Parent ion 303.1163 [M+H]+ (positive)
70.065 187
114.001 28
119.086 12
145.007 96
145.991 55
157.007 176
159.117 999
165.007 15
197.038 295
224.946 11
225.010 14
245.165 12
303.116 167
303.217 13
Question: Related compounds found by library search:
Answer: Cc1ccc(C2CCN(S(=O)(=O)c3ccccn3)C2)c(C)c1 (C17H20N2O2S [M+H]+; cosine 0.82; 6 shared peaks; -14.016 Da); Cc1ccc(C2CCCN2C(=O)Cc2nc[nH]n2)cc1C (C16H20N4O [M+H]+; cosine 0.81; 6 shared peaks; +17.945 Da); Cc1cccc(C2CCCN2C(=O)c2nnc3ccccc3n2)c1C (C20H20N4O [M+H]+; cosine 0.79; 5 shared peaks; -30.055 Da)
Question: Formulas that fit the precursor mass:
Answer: C16H18N2O2S (+0.4 ppm), C12H21ClF2O4 (-2.1 ppm), C11H21F3N2S2 (-2.7 ppm), C10H24Cl2N4S (-2.8 ppm); 22 CHNOPSFCl formulas within 5 ppm
Question: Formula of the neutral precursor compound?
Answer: C16H18N2O2S
Question: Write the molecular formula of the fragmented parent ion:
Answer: C16H19N2O2S+
Question: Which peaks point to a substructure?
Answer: 70.065 = pyrrolinium (proline/pyrrolidine immonium)
Question: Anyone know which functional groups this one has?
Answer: amide, benzene ring, pyrrolidine, thiazole
Question: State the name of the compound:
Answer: 4-[2-(2,3-dimethylphenyl)pyrrolidine-1-carbonyl]-2,3-dihydro-1,3-thiazol-2-one
Question: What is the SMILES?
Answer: O=C(c1csc(=O)[nH]1)N1CCCC1c1cccc(C)c1C
Question: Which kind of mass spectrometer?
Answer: Orbitrap ID-X
Question: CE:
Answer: NCE 20
